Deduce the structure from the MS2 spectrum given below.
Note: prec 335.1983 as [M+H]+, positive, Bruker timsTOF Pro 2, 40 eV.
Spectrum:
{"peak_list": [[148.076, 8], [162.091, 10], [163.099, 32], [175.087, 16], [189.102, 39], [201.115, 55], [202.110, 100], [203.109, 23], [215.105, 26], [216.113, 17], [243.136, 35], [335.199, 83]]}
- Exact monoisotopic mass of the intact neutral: 334.1906
- Annotated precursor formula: C19H23N6+
- Top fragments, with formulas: 243.136 C12H15N6+, 216.113 C10H12N6+, 215.105 C10H11N6+, 202.110 C10H12N5+, 189.102 C9H11N5+, 175.087 C8H9N5+
- Calculated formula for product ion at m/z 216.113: C10H12N6+
- Which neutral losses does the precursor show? C7H8 (toluene) to 243.136
- what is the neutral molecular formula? C19H22N6
- Rings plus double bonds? 12
- Anyone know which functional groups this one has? benzene ring; pyrrolidine; pyrazole; pyrimidine
- What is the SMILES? Cc1cc(N)n(-c2cc(N3CCCC3Cc3ccccc3)ncn2)n1
